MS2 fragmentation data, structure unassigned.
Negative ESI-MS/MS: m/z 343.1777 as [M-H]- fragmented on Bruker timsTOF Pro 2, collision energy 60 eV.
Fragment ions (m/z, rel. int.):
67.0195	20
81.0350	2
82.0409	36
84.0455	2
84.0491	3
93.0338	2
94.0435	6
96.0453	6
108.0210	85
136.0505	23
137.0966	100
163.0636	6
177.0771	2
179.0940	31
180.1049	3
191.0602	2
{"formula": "C18H24N4O3", "smiles": "c1n[nH]cc1NC(=O)C1CCN(C(=O)c2cc(C(C)(C)C)oc2C)C1", "name": "1-(5-tert-butyl-2-methylfuran-3-carbonyl)-N-(1H-pyrazol-4-yl)pyrrolidine-3-carboxamide"}
